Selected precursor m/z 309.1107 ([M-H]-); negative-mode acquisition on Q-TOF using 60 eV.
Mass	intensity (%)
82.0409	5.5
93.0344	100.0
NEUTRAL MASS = 310.1178
FORMULA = C15H14N6O2
FRAGMENTS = 93.0344 C6H5O-, 82.0409 C3H4N3-
GROUPS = amide; benzene ring
SMILES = Cc1n[nH]c(CNC(=O)c2cnc(Oc3ccccc3)cn2)n1
